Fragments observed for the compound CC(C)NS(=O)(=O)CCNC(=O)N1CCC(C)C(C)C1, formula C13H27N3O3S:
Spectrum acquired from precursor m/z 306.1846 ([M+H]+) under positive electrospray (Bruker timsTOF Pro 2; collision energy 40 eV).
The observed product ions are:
High: m/z 97.1018 98.0973 140.1073 183.1495 247.1113
Mid: m/z 69.0707 83.0861 84.0813 95.0859 111.0809 112.1127 114.1283
CCS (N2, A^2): 173.0
